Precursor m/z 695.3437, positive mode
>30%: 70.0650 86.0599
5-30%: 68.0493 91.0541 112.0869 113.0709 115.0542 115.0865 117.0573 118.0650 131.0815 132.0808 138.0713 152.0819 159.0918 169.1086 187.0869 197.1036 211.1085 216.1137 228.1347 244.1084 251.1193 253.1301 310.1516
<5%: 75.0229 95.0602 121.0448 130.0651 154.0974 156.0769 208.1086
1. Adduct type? [M+H]+
2. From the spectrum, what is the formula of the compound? C33H43FN10O6
3. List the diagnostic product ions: 159.0918 = tryptophan immonium; 70.0650 = pyrrolinium (proline/pyrrolidine immonium)
4. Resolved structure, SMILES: NC(=O)C(Cc1c[nH]c2ccccc12)NC(=O)CNC(=O)C(CCCN=C(N)N)NC(=O)C1CC(O)CN1C(=O)C(N)Cc1ccc(F)cc1
5. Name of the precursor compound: Nemifitide
6. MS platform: Orbitrap ID-X, MSn scans merged into one pseudo-MS2
7. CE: stepped or merged NCE 20/40/45/60
